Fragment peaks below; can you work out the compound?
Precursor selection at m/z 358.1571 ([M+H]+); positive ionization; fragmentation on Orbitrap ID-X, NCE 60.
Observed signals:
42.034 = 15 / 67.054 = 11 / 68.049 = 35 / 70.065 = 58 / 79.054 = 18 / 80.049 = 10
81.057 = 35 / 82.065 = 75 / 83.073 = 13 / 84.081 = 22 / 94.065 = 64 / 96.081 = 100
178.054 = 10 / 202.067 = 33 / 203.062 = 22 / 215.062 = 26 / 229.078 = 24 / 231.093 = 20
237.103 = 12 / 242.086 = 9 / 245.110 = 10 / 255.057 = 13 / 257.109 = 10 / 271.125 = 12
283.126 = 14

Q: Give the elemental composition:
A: C19H20FN3O3
Q: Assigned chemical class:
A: Quinolines and derivatives / Quinoline carboxylic acids
Q: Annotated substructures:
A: carboxylic acid, tertiary amine, aniline nitrogen, benzene ring, pyridine, piperazine, pyrrolidine
Q: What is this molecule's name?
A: Danofloxacin
Q: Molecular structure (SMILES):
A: CN1CC2CC1CN2c1cc2c(cc1F)c(=O)c(C(=O)O)cn2C1CC1
